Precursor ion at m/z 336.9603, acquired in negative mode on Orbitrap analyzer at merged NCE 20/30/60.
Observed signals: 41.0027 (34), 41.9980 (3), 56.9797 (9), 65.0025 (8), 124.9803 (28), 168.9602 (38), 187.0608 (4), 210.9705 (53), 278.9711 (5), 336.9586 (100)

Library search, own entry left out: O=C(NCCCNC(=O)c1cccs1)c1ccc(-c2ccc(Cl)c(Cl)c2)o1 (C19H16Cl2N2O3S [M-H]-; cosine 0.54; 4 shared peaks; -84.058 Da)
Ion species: [M-H]-
Possible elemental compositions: C14H8Cl2N2O2S (-2.3 ppm), C10H11O7PS2 (-2.4 ppm), C11H11ClO6S2 (-2.9 ppm), C15H2F4O3S (+4.4 ppm); 51 CHNOPSFCl formulas within 5 ppm
Which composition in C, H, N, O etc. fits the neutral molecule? C14H8Cl2N2O2S
What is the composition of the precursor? C14H7Cl2N2O2S-
Fragment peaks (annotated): 210.9705 C10H5Cl2O-, 65.0025 C4HO-, 41.9980 CNO-
Structure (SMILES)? N(C(=O)c1ccc(-c2ccc(Cl)cc2Cl)o1)c1nccs1
What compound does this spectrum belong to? 5-(2,4-dichlorophenyl)-N-(1,3-thiazol-2-yl)furan-2-carboxamide
